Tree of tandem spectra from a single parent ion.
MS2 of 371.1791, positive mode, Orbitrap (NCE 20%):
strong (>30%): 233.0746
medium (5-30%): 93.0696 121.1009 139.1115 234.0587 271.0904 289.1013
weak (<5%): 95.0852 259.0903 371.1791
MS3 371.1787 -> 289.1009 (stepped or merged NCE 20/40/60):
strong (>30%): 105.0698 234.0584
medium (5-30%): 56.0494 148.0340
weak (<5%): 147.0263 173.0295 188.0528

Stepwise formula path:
C21H27N2O2S+ -(C6H10)-> C15H17N2O2S+
Adduct	[M+H]+
Formula	C21H26N2O2S
Smiles	c1(C(=O)NC2CCOC3(CCCC3)C2)csc(Cc2ccc(C)cc2)n1
